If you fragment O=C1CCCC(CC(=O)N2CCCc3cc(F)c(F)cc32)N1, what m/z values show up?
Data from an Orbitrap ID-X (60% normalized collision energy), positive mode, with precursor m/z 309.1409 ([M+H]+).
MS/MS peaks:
m=55.0176;h=51 m=55.0540;h=6 m=70.0648;h=26 m=98.0596;h=100 m=142.0459;h=12 m=170.0772;h=4
